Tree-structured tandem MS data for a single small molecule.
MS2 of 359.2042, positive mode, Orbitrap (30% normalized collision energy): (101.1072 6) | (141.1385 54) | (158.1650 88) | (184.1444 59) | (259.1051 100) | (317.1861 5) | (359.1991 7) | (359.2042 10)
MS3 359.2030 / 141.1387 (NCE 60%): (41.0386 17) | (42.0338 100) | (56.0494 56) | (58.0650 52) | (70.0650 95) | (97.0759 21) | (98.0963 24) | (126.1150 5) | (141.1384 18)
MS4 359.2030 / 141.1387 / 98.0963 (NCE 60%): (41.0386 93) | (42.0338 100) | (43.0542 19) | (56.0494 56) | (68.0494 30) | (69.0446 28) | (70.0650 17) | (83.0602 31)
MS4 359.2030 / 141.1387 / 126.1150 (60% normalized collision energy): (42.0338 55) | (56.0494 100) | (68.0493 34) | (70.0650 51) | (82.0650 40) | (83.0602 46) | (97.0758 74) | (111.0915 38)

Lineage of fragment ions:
C17H26F3N4O+, minus C9H9F3N2O gives C8H17N2+, minus C2H5N gives C6H12N+
C17H26F3N4O+, minus C9H9F3N2O gives C8H17N2+, minus CH3 gives C7H14N2+
ADDUCT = [M+H]+
FORMULA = C17H25F3N4O
SMILES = CC(CN1CCN(C)CC1)NC(=O)NCc1cccc(C(F)(F)F)c1
